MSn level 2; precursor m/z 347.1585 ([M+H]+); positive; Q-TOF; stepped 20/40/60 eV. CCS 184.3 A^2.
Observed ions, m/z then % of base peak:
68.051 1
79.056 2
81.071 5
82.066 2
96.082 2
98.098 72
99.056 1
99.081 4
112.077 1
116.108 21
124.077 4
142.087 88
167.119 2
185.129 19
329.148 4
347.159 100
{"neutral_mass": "346.1504", "precursor_ion": "C16H22F3N2O3+", "fragments": "185.129 C9H17N2O2+, 142.087 C7H12NO2+, 116.108 C6H14NO+, 98.098 C6H12N+, 81.071 C6H9+", "formula": "C16H21F3N2O3", "rdbe": "6", "groups": "alcohol; urea; benzene ring; pyrrolidine; trifluoromethyl", "smiles": "CC(O)C1CCN(C(=O)NCCOc2ccc(C(F)(F)F)cc2)C1", "name": "3-(1-hydroxyethyl)-N-{2-[4-(trifluoromethyl)phenoxy]ethyl}pyrrolidine-1-carboxamide"}
